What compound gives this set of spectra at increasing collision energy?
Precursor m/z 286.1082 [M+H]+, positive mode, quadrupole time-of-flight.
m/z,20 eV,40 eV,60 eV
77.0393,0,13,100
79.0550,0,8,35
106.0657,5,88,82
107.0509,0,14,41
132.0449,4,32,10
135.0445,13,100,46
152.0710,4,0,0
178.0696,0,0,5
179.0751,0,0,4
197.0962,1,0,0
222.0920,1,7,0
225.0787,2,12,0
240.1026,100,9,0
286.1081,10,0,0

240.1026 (C15H14NO2+) rules the low-energy spectrum, and 77.0393 (C6H5+) rules the high-energy one.
FRAGMENTS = 240.1026 C15H14NO2+, 225.0787 C14H11NO2+, 135.0445 C8H7O2+, 132.0449 C8H6NO+, 107.0509 C7H7O+, 106.0657 C7H8N+, 79.0550 C6H7+, 77.0393 C6H5+
FORMULA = C16H15NO4
SMILES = C(C(=O)O)c1cccc(NC(=O)c2ccc(C)cc2O)c1
